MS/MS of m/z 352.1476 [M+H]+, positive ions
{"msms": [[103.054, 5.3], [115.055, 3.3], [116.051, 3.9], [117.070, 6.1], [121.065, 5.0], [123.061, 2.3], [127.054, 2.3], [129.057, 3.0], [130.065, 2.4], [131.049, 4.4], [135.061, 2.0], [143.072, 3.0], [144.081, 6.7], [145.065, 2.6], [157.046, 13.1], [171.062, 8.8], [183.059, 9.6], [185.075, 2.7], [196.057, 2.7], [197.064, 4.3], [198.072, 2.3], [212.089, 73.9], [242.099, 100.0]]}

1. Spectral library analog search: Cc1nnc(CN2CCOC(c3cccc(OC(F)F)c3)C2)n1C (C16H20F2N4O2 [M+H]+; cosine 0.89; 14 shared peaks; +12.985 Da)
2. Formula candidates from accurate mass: C17H19F2N3O3 (+2.5 ppm), C21H22NO2P (+4.3 ppm), C10H22FN9S2 (-5.8 ppm), C10H24F3N5OS2 (+8.2 ppm); 63 CHNOPSFCl formulas within 10 ppm
3. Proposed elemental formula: C17H19F2N3O3
4. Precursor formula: C17H20F2N3O3+
5. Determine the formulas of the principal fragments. 242.099 C12H14F2NO2+, 212.089 C11H12F2NO+, 171.062 C9H9F2O+, 157.046 C8H7F2O+, 144.081 C10H10N+
6. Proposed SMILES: FC(F)Oc1cccc(C2CN(Cc3nc(C4CC4)no3)CCO2)c1
7. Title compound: 4-[(3-cyclopropyl-1,2,4-oxadiazol-5-yl)methyl]-2-[3-(difluoromethoxy)phenyl]morpholine
8. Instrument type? Bruker timsTOF Pro 2
9. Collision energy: 40 eV
10. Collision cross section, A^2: 187.2
